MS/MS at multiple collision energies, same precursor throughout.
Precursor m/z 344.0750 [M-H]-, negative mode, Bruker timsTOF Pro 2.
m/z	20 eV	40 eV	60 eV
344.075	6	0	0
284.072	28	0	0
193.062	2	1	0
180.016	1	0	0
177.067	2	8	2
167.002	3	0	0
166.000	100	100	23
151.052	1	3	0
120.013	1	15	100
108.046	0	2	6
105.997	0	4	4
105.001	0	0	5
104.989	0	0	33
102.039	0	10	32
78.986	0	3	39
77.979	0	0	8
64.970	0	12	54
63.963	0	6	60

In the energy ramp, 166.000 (C4H8NO2S2-) starts as the base peak and 120.013 (C3H6NO2S-) ends as it.
formula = C13H19N3O4S2
smiles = COc1ccc(C(=O)NCCS(=O)(=O)N2CCSCC2)cn1
